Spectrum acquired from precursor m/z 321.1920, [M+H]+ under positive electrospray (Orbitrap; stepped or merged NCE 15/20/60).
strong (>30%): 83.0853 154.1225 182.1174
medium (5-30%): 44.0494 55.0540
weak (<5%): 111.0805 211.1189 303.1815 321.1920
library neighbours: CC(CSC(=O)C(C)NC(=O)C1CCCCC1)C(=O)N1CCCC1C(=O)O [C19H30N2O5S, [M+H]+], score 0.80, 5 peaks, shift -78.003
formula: C16H24N4O3
smiles: CC(NC(=O)C1CCCCC1)C(=O)NCc1nc(C2CC2)no1
